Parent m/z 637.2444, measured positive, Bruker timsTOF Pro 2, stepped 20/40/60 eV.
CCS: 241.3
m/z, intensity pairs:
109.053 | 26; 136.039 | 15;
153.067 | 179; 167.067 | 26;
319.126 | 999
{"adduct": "[2M+H]+", "formula": "C17H16F2N2O2", "groups": "amide; benzene ring; pyridine; aryl fluoride", "smiles": "Cn1ccc(C(=O)NC(c2cc(F)ccc2F)C2CC2)cc1=O", "name": "N-[cyclopropyl(2,5-difluorophenyl)methyl]-1-methyl-2-oxo-1,2-dihydropyridine-4-carboxamide"}
